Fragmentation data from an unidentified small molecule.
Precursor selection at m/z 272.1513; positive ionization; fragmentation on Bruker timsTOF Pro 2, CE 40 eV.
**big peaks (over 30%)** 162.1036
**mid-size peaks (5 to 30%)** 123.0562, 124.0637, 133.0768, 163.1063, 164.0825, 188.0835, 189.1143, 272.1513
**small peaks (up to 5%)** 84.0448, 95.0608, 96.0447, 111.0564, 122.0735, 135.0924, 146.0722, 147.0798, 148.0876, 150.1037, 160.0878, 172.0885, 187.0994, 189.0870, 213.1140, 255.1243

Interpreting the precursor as [M+H]+ gives M = 272.1513 - 1.0073, i.e. 271.1440 Da.
For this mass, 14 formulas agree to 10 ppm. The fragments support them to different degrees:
C6H19ClFN9 +1.6 ppm, 78%
C11H18FN5O2 -1.6 ppm, 91%
C14H17N5O +2.6 ppm, 96%
C12H22N3O2P -3.5 ppm, 87%
Assigned: C14H17N5O; ppm error +2.6; rings + double bonds 9.
Formulas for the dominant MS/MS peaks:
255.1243 C14H15N4O+, loss of ammonia (H3N)
162.1036 C9H12N3+, loss of C5H6N2O
150.1037 C8H12N3+, loss of C6H6N2O
135.0924 C8H11N2+, loss of C6H7N3O
133.0768 C8H9N2+, loss of C6H9N3O
123.0562 C6H7N2O+, loss of C8H11N3
111.0564 C5H7N2O+, loss of C9H11N3
95.0608 C5H7N2+, loss of C9H11N3O
Here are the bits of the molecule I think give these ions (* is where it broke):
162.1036 *CNc1cc(C)nc(C2CC2)n1
150.1037 *Nc1cc(C)nc(C2CC2)n1
135.0924 *c1cc(C)nc(C2CC2)n1
133.0768 *c1cc(C)nc(C2CC2)n1
What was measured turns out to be Cc1cc(NCc2nc(C)cc(=O)[nH]2)nc(C2CC2)n1, i.e. C14H17N5O.
